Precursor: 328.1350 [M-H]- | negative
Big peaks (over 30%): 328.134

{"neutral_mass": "329.1423", "candidate_formulas": "C15H19N7S (0.0 ppm), C9H18F3N7O3 (-0.1 ppm), C12H28NO5PS (-0.9 ppm), C13H21FN5O2P (+1.8 ppm), C12H20FN7OS (-3.4 ppm); 25 CHNOPSFCl formulas within 5 ppm", "formula": "C15H19N7S", "instrument": "Orbitrap ID-X", "collision_energy": "20% (normalized)"}
